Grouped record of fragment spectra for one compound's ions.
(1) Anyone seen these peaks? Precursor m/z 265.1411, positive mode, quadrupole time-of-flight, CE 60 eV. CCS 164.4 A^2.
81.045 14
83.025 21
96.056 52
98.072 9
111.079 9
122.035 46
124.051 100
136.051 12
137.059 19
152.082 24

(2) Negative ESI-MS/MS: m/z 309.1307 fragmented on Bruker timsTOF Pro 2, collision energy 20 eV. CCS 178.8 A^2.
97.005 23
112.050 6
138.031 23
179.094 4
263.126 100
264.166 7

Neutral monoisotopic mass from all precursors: 264.1338 from 265.1411 as [M+H]+, 264.1325 from 309.1307 as [M+HCOO]-.
Which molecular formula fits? C11H16N6O2. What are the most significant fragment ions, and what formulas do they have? from the [M+H]+ precursor, 152.082 C7H10N3O+; 124.051 C5H6N3O+; 122.035 C5H4N3O+; 96.056 C4H6N3+; 83.025 C3H3N2O+. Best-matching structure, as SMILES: CCc1cc(NC(=O)NCc2nc(C)no2)n(C)n1. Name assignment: 3-(3-ethyl-1-methyl-1H-pyrazol-5-yl)-1-[(3-methyl-1,2,4-oxadiazol-5-yl)methyl]urea.
